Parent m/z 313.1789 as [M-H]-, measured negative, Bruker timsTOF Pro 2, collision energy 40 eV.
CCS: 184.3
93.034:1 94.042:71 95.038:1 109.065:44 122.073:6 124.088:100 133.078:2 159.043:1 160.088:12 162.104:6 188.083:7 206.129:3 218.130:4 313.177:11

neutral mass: 314.1855
formula: C16H22N6O
precursor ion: C16H21N6O-
smiles: CCc1cc(NC(=O)C2CCN(c3cnccn3)CC2)n(C)n1
